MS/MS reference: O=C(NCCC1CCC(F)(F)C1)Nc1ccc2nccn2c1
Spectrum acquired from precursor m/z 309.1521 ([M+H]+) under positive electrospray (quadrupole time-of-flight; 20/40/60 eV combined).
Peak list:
160.0511 100 C8H6N3O+
309.1526 38 C15H19F2N4O+
119.0243 13
134.0718 5 C7H8N3+
91.0294 3
117.0450 2 C7H5N2+
Ion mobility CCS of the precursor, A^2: 177.8
